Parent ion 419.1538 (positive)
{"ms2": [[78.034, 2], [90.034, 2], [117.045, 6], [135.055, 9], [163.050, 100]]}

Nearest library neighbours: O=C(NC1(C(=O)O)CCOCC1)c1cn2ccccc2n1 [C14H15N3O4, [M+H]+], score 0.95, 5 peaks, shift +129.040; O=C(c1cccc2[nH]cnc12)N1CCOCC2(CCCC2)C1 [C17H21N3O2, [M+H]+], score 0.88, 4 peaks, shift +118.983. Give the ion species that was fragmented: [M+H]+. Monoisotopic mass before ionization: 418.1463. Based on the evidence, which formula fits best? C23H22N4O2S. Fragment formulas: 117.045 C7H5N2+. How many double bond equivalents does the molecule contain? 15. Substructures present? amide; methoxy; benzene ring; pyridine; piperidine; imidazole; thiazole. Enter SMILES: COc1ccccc1-c1csc(C2CCN(C(=O)c3cn4ccccc4n3)CC2)n1. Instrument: Orbitrap ID-X. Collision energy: 60% (normalized).
